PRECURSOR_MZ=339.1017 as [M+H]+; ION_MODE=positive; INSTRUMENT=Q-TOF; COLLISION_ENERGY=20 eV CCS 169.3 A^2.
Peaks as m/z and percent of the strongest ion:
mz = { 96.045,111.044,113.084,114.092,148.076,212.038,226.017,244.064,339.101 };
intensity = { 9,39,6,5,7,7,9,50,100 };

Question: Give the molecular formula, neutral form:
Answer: C15H18N2O5S
Question: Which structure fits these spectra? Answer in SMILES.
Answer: COC1CC(COc2cccnc2)N(S(=O)(=O)c2ccco2)C1
